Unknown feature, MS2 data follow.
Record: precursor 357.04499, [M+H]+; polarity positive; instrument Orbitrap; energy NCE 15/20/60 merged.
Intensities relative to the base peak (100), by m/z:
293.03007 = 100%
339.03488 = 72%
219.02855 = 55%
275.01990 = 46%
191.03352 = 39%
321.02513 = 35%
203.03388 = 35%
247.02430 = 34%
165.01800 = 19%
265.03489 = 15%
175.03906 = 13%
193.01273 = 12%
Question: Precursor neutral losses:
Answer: H2O (water) to 339.03488
Question: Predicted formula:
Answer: C14H12O11
Question: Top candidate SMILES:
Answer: C1(=O)OC(C(=O)O)C(C(CC(=O)O)C(=O)O)c2c1cc(O)c(O)c2O
Question: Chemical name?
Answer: (2R)-2-[(3S)-3-carboxy-5,6,7-trihydroxy-1-oxo-3,4-dihydro-1H-2-benzopyran-4-yl]butanedioic acid
Question: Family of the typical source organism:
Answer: Phyllanthaceae
